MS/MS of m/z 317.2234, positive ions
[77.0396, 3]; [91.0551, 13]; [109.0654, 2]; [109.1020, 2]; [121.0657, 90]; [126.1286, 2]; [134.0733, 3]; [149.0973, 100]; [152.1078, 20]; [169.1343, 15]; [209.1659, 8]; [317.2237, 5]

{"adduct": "[M+H]+", "candidate_formulas": "C17H33O3P (-1.9 ppm), C18H33ClO2 (-2.5 ppm), C19H28N2O2 (+3.3 ppm), C16H32N2O2S (-7.4 ppm); 13 CHNOPSFCl formulas within 10 ppm", "formula": "C19H28N2O2", "fragments": "169.1343 C9H17N2O+, 152.1078 C9H14NO+, 149.0973 C10H13O+, 121.0657 C8H9O+, 91.0551 C7H7+", "smiles": "CCC(NC(=O)N1CCC2(CCC2)CC1)c1ccc(OC)cc1", "instrument": "Bruker timsTOF Pro 2", "collision_energy": "20/40/60 eV combined", "ccs": "181.9"}
